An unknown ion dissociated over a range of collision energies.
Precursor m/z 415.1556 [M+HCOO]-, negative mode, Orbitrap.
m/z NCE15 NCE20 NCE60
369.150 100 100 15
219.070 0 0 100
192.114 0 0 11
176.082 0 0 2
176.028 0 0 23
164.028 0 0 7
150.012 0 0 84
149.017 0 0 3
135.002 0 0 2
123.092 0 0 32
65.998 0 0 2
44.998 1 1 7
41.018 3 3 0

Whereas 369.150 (C18H21N6OS-) is the most intense fragment under gentle conditions, 219.070 (C10H11N4S-) prevails under harsh ones.
Q: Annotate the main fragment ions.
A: 369.150 C18H21N6OS-; 219.070 C10H11N4S-; 192.114 C10H14N3O-; 176.028 C8H6N3S-; 150.012 C6H4N3S-; 123.092 C7H11N2-
Q: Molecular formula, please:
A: C18H22N6OS
Q: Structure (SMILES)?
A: CC(C)(C)c1[nH]ncc1C(=O)N1CCN(c2ncnc3sccc23)CC1
